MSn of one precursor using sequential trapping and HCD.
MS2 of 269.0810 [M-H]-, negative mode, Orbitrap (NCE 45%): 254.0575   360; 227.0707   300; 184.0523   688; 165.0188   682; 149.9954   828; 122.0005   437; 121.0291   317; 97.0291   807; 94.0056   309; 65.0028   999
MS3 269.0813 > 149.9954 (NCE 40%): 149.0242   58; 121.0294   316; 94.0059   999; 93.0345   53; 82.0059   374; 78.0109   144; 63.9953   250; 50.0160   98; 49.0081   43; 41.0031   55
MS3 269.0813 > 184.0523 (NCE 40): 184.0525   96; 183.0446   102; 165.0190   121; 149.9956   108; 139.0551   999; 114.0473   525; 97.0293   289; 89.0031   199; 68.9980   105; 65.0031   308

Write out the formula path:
C16H13O4- -(C9H11)-> C7H2O4-
C16H13O4- -(C4H5O2)-> C12H8O2-
- Which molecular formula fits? C16H14O4
- Which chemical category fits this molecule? Flavonoids / O-methylated flavonoids
- Molecular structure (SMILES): COc1cc(O)cc2c1C(=O)CC(c1ccccc1)O2
- What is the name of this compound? Alpinetin
